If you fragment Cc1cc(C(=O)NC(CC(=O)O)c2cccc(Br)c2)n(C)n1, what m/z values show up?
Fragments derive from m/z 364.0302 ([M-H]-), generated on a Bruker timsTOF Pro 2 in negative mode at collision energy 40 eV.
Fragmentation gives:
95.063:14 138.068:100 192.115:7 224.956:12
Collision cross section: 183.3
